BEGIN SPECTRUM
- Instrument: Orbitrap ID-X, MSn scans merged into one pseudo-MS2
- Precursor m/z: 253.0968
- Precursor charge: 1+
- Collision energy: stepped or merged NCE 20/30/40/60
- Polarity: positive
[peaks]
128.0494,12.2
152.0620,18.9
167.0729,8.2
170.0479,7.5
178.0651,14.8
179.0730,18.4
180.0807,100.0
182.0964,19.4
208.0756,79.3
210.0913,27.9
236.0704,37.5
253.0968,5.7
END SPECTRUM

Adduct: [M+H]+
Formula: C15H12N2O2
Precursor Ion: C15H13N2O2+
Fragments: 236.0704 C15H10NO2+; 208.0756 C14H10NO+; 180.0807 C13H10N+
Smiles: NC(=O)N1c2ccccc2CC(=O)c2ccccc21
Name: Oxcarbazepine
